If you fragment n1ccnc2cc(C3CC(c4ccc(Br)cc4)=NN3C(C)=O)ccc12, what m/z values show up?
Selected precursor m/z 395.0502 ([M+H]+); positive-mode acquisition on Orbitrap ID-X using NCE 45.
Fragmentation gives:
# M/Z	Height	Annotation
353.0390	4	C17H14BrN4+
336.0129	12	C17H11BrN3+
257.0946	6
256.0869	4	C17H10N3+
238.9815	4	C9H8BrN2O+
222.9866	13	C9H8BrN2+
209.0164	100
196.9707	2	C7H6BrN2+
172.0869	11	C10H10N3+
158.0713	3	C9H8N3+
155.0602	9	C10H7N2+
